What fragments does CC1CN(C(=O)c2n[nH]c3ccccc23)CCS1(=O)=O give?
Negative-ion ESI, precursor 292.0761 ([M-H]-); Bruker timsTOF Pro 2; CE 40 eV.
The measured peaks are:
90.987 <2.8> C2H3O2S-
117.046 <100.0> C7H5N2-
157.077 <2.4>
186.068 <5.5> C10H8N3O-
200.083 <10.8> C11H10N3O-
CCS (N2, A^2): 164.5
